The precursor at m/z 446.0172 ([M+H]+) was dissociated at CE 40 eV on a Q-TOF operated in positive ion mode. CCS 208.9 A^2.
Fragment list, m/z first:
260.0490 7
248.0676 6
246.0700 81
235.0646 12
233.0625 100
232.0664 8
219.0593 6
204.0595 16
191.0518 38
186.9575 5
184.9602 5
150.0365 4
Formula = C19H16BrN3O3S
Smiles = CC(=O)Nc1ccc(-c2csc(NC(=O)COc3ccc(Br)cc3)n2)cc1
